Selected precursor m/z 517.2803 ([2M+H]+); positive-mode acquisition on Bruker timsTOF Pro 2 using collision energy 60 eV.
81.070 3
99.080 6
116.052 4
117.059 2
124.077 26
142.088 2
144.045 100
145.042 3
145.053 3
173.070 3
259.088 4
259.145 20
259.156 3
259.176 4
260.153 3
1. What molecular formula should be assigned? C15H18N2O2
2. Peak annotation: 124.077 C7H10NO+; 116.052 C8H6N+; 99.080 C6H11O+
3. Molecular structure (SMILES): CC1(C)C(O)CCN1C(=O)c1cc2ccccn2c1
4. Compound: 1-(indolizine-2-carbonyl)-2,2-dimethylpyrrolidin-3-ol
